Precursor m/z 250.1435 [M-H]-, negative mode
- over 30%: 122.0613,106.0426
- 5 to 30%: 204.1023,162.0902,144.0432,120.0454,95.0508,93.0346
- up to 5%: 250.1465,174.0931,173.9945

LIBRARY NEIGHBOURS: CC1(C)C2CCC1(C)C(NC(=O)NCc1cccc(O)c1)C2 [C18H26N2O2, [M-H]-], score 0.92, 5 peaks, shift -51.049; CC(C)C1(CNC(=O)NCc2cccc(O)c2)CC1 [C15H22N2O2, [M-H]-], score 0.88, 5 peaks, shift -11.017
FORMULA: C14H21NO3
SMILES: OCCC1(NCc2cccc(O)c2)CCOCC1
INSTRUMENT: Bruker timsTOF Pro 2
COLLISION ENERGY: 40 eV
CCS: 160.0
